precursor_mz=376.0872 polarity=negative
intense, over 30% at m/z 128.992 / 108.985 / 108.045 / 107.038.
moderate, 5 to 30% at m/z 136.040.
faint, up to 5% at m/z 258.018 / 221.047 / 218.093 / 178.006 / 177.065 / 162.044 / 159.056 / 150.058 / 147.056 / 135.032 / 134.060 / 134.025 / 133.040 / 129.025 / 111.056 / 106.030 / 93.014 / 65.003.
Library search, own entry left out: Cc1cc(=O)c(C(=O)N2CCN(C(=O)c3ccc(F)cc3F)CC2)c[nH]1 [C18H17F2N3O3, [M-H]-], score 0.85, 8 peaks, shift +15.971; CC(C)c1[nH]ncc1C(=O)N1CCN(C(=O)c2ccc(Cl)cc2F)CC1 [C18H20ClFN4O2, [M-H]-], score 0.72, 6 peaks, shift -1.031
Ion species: [M-H]-
Formulas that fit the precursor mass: C18H17ClFN3O3 (+0.6 ppm), C10H16ClN9O5 (-4.8 ppm), C11H24NO9PS (+9.4 ppm); 125 CHNOPSFCl formulas within 10 ppm
Neutral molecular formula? C18H17ClFN3O3
What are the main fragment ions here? 128.992 C6H3ClF-, 108.985 C6H2Cl-, 108.045 C6H6NO-
Total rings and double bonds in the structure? 11
Substructures: amide, benzene ring, pyridine, piperazine, aryl fluoride, aryl chloride
Elucidated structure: N1(C(=O)c2c[nH]c(=O)cc2C)CCN(C(=O)c2ccc(Cl)cc2F)CC1
MS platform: Bruker timsTOF Pro 2
Which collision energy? 60 eV
CCS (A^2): 196.2
